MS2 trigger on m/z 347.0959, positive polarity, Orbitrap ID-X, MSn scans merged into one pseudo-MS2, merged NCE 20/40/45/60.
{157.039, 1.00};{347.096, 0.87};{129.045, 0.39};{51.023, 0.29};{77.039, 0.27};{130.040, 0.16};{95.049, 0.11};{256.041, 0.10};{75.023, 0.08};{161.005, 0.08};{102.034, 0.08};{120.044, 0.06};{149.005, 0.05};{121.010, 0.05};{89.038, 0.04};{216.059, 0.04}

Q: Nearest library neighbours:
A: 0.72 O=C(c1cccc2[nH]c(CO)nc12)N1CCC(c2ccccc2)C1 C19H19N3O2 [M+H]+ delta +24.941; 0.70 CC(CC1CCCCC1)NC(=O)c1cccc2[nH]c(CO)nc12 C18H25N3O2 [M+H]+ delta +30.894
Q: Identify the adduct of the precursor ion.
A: [M+H]+
Q: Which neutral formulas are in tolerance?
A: C19H14N4OS (-0.6 ppm), C13H13F3N4O4 (-0.8 ppm), C12H16F5N2O2P (+4.8 ppm); 49 CHNOPSFCl formulas within 5 ppm
Q: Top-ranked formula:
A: C19H14N4OS
Q: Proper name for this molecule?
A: 6-(1-benzofuran-2-yl)-3-(2-phenylethyl)[1,2,4]triazolo[3,4-b][1,3,4]thiadiazole
Q: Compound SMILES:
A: c1ccc(CCc2nnc3sc(-c4cc5ccccc5o4)nn23)cc1
